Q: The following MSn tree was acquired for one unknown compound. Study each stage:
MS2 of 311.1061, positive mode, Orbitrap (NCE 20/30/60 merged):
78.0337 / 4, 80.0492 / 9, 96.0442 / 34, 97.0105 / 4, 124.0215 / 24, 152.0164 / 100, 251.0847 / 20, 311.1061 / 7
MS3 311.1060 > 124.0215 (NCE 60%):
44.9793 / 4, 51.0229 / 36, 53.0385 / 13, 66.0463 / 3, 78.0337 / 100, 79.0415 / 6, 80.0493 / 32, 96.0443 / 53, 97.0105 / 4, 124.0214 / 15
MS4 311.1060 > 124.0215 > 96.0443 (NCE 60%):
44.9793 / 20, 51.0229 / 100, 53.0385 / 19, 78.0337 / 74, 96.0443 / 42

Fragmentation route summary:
C14H19N2O4S+ -(C8H13NO4)-> C6H6NS+
Adduct	[M+H]+
Formula	C14H18N2O4S
Smiles	COC(=O)C1CC(OC)CN1C(=O)c1cccnc1SC
